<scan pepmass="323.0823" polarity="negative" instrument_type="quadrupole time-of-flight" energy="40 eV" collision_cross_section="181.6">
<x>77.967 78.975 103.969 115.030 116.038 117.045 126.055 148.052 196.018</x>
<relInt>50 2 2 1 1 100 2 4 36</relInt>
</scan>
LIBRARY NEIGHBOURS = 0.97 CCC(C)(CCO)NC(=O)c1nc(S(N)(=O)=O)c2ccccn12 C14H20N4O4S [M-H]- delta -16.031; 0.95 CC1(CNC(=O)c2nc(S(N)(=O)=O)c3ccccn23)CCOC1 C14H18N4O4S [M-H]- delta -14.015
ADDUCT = [M-H]-
FORMULA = C13H16N4O4S
FRAGMENTS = 196.018 C7H6N3O2S-; 117.045 C7H5N2-; 77.967 NO2S-
SMILES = NS(=O)(=O)c1nc(C(=O)NCC(O)C2CC2)n2ccccc12
